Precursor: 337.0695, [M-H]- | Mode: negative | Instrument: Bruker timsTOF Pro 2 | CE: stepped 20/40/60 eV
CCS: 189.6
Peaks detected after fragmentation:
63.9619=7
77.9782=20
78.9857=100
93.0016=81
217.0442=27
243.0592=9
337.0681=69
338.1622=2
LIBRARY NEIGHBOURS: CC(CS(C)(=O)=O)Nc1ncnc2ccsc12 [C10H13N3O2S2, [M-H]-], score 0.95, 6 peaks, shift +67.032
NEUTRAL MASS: 338.0759
CANDIDATE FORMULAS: C8H15F4N4O4P (+0.2 ppm), C15H18N2O3S2 (+2.6 ppm), C15H13ClF2N4O (+6.5 ppm), C15H21ClF2S2 (+7.8 ppm); 107 CHNOPSFCl formulas within 10 ppm
FORMULA: C15H18N2O3S2
PRECURSOR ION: C15H17N2O3S2-
FRAGMENTS: 217.0442 C11H9N2OS-, 93.0016 C2H5O2S-, 78.9857 CH3O2S-
SMILES: Cc1nc(-c2cccc(C(=O)NC(C)CS(C)(=O)=O)c2)cs1
